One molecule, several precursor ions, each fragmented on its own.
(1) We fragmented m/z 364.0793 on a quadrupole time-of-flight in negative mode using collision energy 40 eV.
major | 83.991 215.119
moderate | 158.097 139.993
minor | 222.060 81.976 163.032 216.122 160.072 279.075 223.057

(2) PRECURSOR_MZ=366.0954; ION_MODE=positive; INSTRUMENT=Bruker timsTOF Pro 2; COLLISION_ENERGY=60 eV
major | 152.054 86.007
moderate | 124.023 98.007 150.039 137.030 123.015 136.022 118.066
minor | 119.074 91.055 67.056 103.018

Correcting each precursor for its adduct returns 365.0866 from 364.0793 as [M-H]-, 365.0881 from 366.0954 as [M+H]+.
Which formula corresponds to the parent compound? C16H19N3O3S2. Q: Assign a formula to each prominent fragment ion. from the [M-H]- precursor, 222.060 C11H12NO2S-; 83.991 C3H2NS-. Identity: N-methyl-4-{[1-(1,3-thiazol-2-yl)cyclopentyl]sulfamoyl}benzamide. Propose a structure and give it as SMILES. CNC(=O)c1ccc(S(=O)(=O)NC2(c3nccs3)CCCC2)cc1.
